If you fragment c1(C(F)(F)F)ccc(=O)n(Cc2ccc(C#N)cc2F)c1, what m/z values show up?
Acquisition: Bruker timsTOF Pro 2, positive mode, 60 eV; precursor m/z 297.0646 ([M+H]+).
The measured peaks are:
| m/z | rel. int. |
|---|---|
| 107.030 | 999 |
| 134.041 | 766 |
| 108.024 | 132 |
| 83.030 | 54 |
| 114.033 | 38 |
